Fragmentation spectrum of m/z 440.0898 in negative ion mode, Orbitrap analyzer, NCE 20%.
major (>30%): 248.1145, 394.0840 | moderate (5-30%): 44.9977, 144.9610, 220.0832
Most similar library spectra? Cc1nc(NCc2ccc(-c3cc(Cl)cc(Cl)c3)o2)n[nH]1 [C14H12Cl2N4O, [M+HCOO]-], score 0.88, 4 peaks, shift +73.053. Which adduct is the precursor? [M+HCOO]-. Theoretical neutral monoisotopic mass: 395.0916. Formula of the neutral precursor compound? C17H19Cl2N5O2. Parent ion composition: C18H20Cl2N5O4-. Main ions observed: 394.0840 C17H18Cl2N5O2-, 248.1145 C11H14N5O2-, 220.0832 C9H10N5O2-. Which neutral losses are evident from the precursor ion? CH2O2 (formic acid from the adduct) to 394.0840. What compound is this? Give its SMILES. Cc1nnc(CNC(=O)C2CCCN2C(=O)c2cc(Cl)ccc2Cl)n1C.
